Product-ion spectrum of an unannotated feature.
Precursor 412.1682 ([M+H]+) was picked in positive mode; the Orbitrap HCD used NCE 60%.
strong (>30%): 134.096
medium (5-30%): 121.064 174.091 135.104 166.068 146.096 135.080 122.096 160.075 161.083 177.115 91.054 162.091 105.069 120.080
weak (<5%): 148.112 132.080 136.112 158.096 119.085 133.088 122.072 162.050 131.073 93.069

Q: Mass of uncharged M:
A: 411.1617
Q: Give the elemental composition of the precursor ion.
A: C22H26N3O3S+
Q: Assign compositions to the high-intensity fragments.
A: 174.091 C11H12NO+, 166.068 C9H12NS+, 135.104 C9H13N+, 134.096 C9H12N+, 121.064 C8H9O+
Q: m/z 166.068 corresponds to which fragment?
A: C9H12NS+
Q: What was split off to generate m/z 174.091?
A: C11H14N2O2S
Q: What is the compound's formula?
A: C22H25N3O3S
Q: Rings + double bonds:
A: 12
Q: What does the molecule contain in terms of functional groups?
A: amide; thioether; benzene ring
Q: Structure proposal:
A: Cc1cc(C)c(NC(=O)CSc2nnc(COc3c(C)cccc3C)o2)c(C)c1
Q: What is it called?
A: 2-({5-[(2,6-dimethylphenoxy)methyl]-1,3,4-oxadiazol-2-yl}sulfanyl)-N-(2,4,6-trimethylphenyl)acetamide
